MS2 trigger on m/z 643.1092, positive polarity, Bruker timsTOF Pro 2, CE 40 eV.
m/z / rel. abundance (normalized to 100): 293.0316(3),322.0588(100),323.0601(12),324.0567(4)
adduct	[2M+H]+
formula	C10H10F3N5O2S
precursor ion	C20H21F6N10O4S2+
